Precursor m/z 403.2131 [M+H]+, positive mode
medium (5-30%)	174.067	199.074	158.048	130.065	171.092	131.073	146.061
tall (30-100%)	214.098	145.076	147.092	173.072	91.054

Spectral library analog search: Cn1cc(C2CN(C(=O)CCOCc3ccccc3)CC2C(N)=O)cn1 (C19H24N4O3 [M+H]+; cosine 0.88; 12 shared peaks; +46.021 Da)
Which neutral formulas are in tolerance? C24H26N4O2 (+0.6 ppm), C13H29ClF2N8O2 (-2.9 ppm), C16H35FN2O4S2 (+8.9 ppm); 91 CHNOPSFCl formulas within 10 ppm
Which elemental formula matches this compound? C24H26N4O2
Annotate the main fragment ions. 214.098 C12H12N3O+; 199.074 C13H11O2+; 173.072 C10H9N2O+; 158.048 C9H6N2O+; 147.092 C9H11N2+; 145.076 C9H9N2+; 130.065 C9H8N+; 91.054 C7H7+
What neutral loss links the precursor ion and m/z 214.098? C12H15NO
Output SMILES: Cc1ccc(-n2nc(C)cc2NC(=O)C(=O)NC(c2ccccc2)C2CCC2)cc1
Name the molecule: N'-[cyclobutyl(phenyl)methyl]-N-[3-methyl-1-(4-methylphenyl)-1H-pyrazol-5-yl]ethanediamide
MS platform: Bruker timsTOF Pro 2
CE: 60 eV
CCS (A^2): 211.8
